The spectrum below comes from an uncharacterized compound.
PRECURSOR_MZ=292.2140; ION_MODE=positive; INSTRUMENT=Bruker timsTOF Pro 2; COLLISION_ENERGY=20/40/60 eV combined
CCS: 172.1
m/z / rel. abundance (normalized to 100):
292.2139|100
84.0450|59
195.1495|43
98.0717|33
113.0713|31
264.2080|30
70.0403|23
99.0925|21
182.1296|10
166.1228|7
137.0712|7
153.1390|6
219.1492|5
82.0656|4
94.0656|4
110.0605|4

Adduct [M+H]+ -> M = 292.2140 - 1.0073 = 291.2067 Da
Neutral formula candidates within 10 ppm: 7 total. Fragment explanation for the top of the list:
C12H26FN5O2 -1.1 ppm, 74%
C15H25N5O +2.8 ppm, 100%
C13H30N3O2P -2.9 ppm, 72%
Taking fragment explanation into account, C15H25N5O ranks highest (+2.8 ppm; RDBE 6).
Taking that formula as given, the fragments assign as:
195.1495 C11H19N2O+, loss of C4H7N3
166.1228 C10H16NO+, loss of C5H10N4
153.1390 C9H17N2+, loss of C6H9N3O
137.0712 C7H9N2O+, loss of C8H17N3
113.0713 C5H9N2O+, loss of C10H17N3
99.0925 C5H11N2+, loss of C10H15N3O
98.0717 C4H8N3+, loss of C11H18N2O
84.0450 C4H6NO+, loss of C11H20N4
70.0403 C2H4N3+, loss of C13H22N2O
Structure: CCn1nncc1CNC1CC(=O)N(C2CCCCC2)C1 (C15H25N5O).
